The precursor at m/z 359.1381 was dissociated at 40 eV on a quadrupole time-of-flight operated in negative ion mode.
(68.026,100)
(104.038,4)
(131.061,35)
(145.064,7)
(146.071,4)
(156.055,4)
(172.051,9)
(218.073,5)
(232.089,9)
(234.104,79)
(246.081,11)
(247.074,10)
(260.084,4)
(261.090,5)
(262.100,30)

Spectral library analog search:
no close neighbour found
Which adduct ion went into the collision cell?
[M-H]-
What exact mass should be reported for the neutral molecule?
360.1447
Proposed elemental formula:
C18H16N8O
Can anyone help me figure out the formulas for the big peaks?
262.100 C16H12N3O-, 260.084 C16H10N3O-, 246.081 C14H8N5-, 156.055 C9H6N3-, 68.026 C2H2N3-
From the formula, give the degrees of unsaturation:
15
Which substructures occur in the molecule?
amide, benzene ring
Tentative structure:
c1cccc(Cn2cncn2)c1C(=O)Nc1cccc(-n2nnnc2C)c1
Library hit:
N-[3-(5-methyl-1H-1,2,3,4-tetrazol-1-yl)phenyl]-2-[(1H-1,2,4-triazol-1-yl)methyl]benzamide
